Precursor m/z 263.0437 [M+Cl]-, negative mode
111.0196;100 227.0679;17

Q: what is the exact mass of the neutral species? 228.0746
Candidate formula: C9H12N2O5
Precursor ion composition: C9H12ClN2O5-
Determine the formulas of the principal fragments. 227.0679 C9H11N2O5-, 111.0196 C4H3N2O2-
Likely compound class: Nucleosides, nucleotides, and analogues > Pyrimidine nucleosides > Pyrimidine 2-deoxyribonucleosides
Which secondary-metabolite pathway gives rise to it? Carbohydrates; Nucleosides
Functional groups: alcohol; pyrimidine
Deduced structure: O=c1ccn(C2CC(O)C(CO)O2)c(=O)[nH]1
What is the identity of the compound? 2'-DEOXYURIDINE
MS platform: Orbitrap ID-X
Which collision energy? 20% (normalized)
